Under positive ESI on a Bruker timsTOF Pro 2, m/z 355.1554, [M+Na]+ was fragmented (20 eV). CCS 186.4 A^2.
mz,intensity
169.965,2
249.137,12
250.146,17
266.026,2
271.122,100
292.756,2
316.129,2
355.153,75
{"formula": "C17H21FN4O2", "fragments": "271.122 C14H17FN2NaO+", "smiles": "Cc1noc(C2CN(C(=O)c3cc(C)c(F)c(C)c3)CCN2C)n1", "name": "4-(4-fluoro-3,5-dimethylbenzoyl)-1-methyl-2-(3-methyl-1,2,4-oxadiazol-5-yl)piperazine"}
